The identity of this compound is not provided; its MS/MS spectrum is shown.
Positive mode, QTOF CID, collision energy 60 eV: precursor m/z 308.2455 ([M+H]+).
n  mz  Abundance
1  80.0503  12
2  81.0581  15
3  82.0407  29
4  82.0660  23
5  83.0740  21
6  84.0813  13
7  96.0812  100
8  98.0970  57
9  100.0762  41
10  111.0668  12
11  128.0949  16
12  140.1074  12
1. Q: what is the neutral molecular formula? C16H29N5O
2. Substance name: 4-{1-[(1-tert-butyl-1H-1,2,4-triazol-5-yl)methyl]-4-methylpyrrolidin-3-yl}morpholine
3. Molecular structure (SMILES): CC(C)(C)n1ncnc1CN1CC(C)C(N2CCOCC2)C1
